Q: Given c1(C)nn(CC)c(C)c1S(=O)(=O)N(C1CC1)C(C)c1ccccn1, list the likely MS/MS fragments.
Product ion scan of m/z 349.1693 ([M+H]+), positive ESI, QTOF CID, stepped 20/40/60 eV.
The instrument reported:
78.0344 ... 10 [C5H4N+] / 106.0656 ... 100 [C7H8N+] / 119.0627 ... 3 / 133.0765 ... 5 [C8H9N2+] / 171.0590 ... 4 [C7H11N2OS+]
187.0538 ... 27 [C7H11N2O2S+] / 244.1119 ... 5 [C10H18N3O2S+] / 349.1695 ... 11 [C17H25N4O2S+]
CCS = 178.1
